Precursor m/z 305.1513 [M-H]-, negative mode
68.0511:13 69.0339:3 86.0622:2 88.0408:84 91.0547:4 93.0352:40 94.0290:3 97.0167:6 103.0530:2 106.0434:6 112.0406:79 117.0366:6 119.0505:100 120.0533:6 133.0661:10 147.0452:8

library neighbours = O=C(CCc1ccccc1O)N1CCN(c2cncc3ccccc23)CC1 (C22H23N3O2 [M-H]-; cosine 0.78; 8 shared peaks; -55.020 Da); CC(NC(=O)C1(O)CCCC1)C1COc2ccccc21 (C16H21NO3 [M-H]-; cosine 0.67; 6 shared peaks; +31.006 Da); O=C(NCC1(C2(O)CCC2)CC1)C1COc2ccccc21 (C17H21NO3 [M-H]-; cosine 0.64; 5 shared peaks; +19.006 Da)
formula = C16H22N2O4
fragments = 147.0452 C9H7O2-, 133.0661 C9H9O-, 119.0505 C8H7O-, 112.0406 C5H6NO2-, 97.0167 C4H3NO2-, 93.0352 C6H5O-, 88.0408 C3H6NO2-, 68.0511 C4H6N-
rdbe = 7
groups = amide; phenol; benzene ring; morpholine
smiles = CC(NC(=O)CCc1ccccc1O)C(=O)N1CCOCC1
instrument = Bruker timsTOF Pro 2
collision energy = 60 eV
ccs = 168.1
